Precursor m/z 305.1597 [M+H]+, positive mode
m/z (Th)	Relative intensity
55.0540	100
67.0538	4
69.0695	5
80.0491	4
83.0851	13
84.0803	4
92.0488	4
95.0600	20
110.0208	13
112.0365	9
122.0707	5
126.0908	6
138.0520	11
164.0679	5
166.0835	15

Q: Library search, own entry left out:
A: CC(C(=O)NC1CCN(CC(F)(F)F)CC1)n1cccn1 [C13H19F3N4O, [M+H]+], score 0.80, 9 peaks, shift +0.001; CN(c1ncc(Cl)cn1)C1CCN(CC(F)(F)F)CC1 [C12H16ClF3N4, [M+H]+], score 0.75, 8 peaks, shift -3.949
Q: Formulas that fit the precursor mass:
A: C12H24ClF3N2O (-1.7 ppm), C13H22F2N4S (-3.0 ppm), C15H20N4O3 (-3.7 ppm); 12 CHNOPSFCl formulas within 5 ppm
Q: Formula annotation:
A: C15H20N4O3
Q: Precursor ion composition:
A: C15H21N4O3+
Q: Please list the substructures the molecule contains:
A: amide; piperidine; pyrimidine
Q: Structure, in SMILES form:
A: CC1CCN(C(=O)C(=O)N2CCc3c(nc[nH]c3=O)C2)CC1
Q: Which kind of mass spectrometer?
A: Orbitrap ID-X
Q: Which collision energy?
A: 60% (normalized)
